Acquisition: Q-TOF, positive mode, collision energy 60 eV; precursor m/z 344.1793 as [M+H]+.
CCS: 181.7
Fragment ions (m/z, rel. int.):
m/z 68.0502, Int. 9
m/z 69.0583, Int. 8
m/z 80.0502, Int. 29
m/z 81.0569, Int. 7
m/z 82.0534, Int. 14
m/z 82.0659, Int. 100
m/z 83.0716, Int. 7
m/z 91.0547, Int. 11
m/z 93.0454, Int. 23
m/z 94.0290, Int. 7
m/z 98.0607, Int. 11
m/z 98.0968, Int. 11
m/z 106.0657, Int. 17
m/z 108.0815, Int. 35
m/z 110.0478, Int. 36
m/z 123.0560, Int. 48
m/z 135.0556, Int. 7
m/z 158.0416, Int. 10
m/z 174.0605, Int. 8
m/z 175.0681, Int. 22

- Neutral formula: C16H23F2N3O3
- Write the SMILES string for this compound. c1ccc(OCC(F)F)nc1NC(=O)CC1CCN(OCC)CC1
